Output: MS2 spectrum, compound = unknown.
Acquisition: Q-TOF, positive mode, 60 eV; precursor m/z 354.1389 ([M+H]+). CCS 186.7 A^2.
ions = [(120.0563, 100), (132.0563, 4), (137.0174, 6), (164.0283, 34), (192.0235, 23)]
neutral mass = 353.1310
precursor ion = C18H20N5OS+
formula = C18H19N5OS
rdbe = 12
groups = amide; pyridine; piperidine; pyrazole; thiazole
smiles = Cn1cc(-c2nc(C(=O)N3CCC(c4ccncc4)CC3)cs2)cn1
